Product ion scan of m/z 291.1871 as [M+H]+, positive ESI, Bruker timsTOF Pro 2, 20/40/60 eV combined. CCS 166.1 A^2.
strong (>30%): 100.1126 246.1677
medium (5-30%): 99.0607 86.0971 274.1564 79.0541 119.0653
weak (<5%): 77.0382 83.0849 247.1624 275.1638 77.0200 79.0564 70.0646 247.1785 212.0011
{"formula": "C14H24F2N2O2", "smiles": "CCC(NC(=O)C1CCC(F)(F)CC1)(C(N)=O)C(C)C"}
